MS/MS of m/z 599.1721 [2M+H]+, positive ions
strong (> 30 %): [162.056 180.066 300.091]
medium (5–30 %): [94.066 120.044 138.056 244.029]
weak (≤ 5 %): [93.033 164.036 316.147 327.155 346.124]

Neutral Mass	299.0827
Formula	C13H17NO5S
Smiles	CC(C)(C)S(=O)(=O)CC(=O)Nc1cccc(C(=O)O)c1
Instrument	Bruker timsTOF Pro 2
Collision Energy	20/40/60 eV combined
Ccs	230.1
